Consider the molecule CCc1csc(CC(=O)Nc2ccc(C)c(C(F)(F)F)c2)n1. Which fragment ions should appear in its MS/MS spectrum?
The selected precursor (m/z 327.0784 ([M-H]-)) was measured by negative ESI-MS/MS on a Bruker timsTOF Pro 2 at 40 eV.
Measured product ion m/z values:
dominant: 126.0385 [C6H8NS-]
intermediate: 85.0116, 96.9991 [C4H3NS-], 111.0146 [C5H5NS-]
minor: 174.0537 [C8H7F3N-]
